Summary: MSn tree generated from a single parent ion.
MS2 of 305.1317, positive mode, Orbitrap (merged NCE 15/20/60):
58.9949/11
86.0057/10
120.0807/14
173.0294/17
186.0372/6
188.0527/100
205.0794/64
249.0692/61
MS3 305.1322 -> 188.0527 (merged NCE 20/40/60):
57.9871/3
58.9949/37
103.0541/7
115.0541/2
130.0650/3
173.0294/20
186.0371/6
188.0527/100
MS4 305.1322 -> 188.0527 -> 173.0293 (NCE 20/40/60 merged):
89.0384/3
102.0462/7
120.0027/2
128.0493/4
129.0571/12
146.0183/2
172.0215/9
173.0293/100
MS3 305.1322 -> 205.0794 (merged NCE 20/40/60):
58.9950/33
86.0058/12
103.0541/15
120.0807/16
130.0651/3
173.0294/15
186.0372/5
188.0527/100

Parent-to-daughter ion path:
C16H21N2O2S+ -(C5H11NO2)-> C11H10NS+ -(CH3)-> C10H7NS+
C16H21N2O2S+ -(C5H8O2)-> C11H13N2S+
{"adduct": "[M+H]+", "formula": "C16H20N2O2S", "smiles": "CC(C)(C)OC(=O)NC(Cc1ccccc1)c1nccs1"}
